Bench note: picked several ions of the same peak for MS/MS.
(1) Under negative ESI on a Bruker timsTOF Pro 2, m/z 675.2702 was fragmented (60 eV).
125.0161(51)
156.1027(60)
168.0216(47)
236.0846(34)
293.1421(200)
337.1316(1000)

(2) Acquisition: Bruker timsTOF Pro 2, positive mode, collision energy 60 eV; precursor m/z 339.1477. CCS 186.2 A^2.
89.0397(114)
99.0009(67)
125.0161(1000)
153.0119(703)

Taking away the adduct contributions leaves 338.1387 from 675.2702 as [2M-H]-, 338.1404 from 339.1477 as [M+H]+.
FORMULA	C17H23ClN2O3
FRAGMENTS	from the [2M-H]- precursor, 337.1316 C17H22ClN2O3-, 293.1421 C16H22ClN2O-, 168.0216 C8H7ClNO-, 156.1027 C8H14NO2-, 125.0161 C7H6Cl-
SMILES	c1(C(=O)N2CCC(N(CC)CC(=O)O)CC2)ccc(Cl)c(C)c1
